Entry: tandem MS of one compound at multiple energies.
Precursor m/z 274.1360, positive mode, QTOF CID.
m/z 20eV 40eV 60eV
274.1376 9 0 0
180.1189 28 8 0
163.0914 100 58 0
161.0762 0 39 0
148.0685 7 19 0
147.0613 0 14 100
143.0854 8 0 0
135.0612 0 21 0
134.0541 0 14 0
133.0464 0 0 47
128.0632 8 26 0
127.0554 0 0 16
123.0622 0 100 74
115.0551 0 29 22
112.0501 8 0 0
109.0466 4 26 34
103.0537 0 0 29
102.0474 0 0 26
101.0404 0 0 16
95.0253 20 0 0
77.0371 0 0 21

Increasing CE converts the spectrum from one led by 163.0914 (C11H12F+) to one led by 147.0613 (C10H8F+).
Adduct: [M+H]+
For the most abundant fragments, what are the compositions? 180.1189 C11H15FN+, 163.0914 C11H12F+, 161.0762 C11H10F+, 148.0685 C10H9F+, 147.0613 C10H8F+, 135.0612 C9H8F+, 134.0541 C9H7F+, 133.0464 C9H6F+
Which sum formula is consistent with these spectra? C15H16FN3O
Which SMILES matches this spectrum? Cc1cc(C(NC(=O)c2cn[nH]c2)C2CC2)ccc1F
Title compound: N-[cyclopropyl(4-fluoro-3-methylphenyl)methyl]-1H-pyrazole-4-carboxamide
